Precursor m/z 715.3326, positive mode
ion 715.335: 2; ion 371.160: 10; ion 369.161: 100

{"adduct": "[2M+Na]+", "formula": "C19H26N2O2S", "instrument": "Bruker timsTOF Pro 2", "collision_energy": "stepped 20/40/60 eV", "ccs": "275.2"}
